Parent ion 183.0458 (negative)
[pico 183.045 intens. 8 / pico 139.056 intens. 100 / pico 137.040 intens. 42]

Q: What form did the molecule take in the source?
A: [M-H]-
Q: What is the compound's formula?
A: C9H9FO3
Q: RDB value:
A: 5
Q: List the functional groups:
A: carboxylic acid; alcohol; benzene ring; aryl fluoride
Q: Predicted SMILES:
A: CC(O)(C(=O)O)c1cccc(F)c1
Q: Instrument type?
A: Orbitrap ID-X
Q: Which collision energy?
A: NCE 20
